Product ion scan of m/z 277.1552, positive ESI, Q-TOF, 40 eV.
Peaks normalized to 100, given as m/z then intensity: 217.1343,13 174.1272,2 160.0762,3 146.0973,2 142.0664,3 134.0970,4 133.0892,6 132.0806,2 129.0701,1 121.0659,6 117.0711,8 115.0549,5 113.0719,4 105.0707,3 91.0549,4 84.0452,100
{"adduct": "[M+H]+", "formula": "C15H20N2O3", "smiles": "c1cccc(C(C)(CNC(=O)N2CCC2)C(=O)OC)c1"}
